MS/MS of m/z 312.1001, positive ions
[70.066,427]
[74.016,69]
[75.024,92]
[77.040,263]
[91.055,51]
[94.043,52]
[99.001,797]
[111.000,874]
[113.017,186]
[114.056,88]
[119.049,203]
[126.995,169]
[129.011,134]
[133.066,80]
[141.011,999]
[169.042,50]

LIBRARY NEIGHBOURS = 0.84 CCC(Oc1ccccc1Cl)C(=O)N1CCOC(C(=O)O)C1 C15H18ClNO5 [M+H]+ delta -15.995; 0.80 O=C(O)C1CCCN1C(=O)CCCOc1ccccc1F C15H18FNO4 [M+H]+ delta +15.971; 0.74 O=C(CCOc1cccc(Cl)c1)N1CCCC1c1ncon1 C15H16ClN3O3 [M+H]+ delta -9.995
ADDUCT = [M+H]+
FORMULA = C15H18ClNO4
FRAGMENTS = 141.011 C7H6ClO+, 111.000 C6H4Cl+, 99.001 C5H4Cl+, 77.040 C6H5+, 70.066 C4H8N+
DIAGNOSTIC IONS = 77.040 = phenyl, 70.066 = pyrrolinium (proline/pyrrolidine immonium)
SMILES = CCC(Oc1ccccc1Cl)C(=O)N1CCCC1C(=O)O
INSTRUMENT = Bruker timsTOF Pro 2
COLLISION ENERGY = 60 eV
CCS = 166.3
